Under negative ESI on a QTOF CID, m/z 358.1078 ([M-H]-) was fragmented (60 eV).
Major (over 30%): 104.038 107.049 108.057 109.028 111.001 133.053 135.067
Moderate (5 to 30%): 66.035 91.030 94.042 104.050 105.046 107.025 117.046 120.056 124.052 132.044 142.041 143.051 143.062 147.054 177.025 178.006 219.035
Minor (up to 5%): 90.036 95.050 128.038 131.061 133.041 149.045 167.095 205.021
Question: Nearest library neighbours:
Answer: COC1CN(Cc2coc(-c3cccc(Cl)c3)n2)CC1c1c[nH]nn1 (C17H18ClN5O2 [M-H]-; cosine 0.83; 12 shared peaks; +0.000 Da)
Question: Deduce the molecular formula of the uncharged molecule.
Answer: C17H18ClN5O2
Question: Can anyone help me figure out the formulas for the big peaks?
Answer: 135.067 C6H7N4-, 111.001 C6H4Cl-, 108.057 C5H6N3-, 107.025 C5H3N2O-, 104.038 C6H4N2-
Question: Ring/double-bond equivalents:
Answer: 11
Question: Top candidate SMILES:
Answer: C1(c2c[nH]nn2)CN(Cc2coc(-c3ccc(Cl)cc3)n2)CC1OC
